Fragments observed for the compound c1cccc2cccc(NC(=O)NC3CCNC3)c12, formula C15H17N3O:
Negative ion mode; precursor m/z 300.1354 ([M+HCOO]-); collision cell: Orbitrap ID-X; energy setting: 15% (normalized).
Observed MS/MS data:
m/z 254.130   100 / 142.066   26 / 44.998   62
